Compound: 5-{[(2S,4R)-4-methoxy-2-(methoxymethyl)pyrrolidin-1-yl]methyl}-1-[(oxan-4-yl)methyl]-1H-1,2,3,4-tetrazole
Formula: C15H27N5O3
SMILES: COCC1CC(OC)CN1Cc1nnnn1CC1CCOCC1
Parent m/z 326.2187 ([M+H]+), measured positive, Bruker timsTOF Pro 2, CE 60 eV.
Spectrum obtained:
Large, 30-100%: 86.061 [C4H8NO+]	94.066 [C6H8N+]	96.081 [C6H10N+]	158.119 [C8H16NO2+]. Medium, 5-30%: 71.049 [C4H7O+]	81.058 [C5H7N+]	85.065 [C5H9O+]	97.065 [C6H9O+]	126.092 [C7H12NO+]	128.108 [C7H14NO+]. Small, 0-5%: 67.055 [C5H7+]	78.034 [C5H4N+]	80.050 [C5H6N+]	82.066 [C5H8N+]	93.057 [C6H7N+]	98.060 [C5H8NO+].
CCS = 180.6
